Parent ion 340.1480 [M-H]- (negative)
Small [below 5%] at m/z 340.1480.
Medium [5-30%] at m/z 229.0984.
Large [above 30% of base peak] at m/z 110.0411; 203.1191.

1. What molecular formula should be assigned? C19H20FN3O2
2. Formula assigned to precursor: C19H19FN3O2-
3. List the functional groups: amide, urea, benzene ring, aryl fluoride
4. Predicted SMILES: CCC(=O)N1CCc2ccc(NC(=O)Nc3ccccc3F)cc2C1
5. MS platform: Orbitrap ID-X
6. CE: NCE 20%
